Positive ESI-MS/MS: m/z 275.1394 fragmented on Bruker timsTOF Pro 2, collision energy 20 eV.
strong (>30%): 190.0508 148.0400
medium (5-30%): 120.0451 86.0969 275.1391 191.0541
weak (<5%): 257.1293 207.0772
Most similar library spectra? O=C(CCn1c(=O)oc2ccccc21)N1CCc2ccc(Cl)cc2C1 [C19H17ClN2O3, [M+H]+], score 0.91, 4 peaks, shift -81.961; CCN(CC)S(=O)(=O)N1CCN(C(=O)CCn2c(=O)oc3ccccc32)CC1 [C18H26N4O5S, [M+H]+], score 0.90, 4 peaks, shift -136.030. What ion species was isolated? [M+H]+. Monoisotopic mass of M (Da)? 274.1317. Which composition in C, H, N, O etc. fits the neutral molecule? C15H18N2O3. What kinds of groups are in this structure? amide; lactam; benzene ring. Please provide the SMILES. CC1(CNC(=O)CC2Oc3ccccc3NC2=O)CC1.
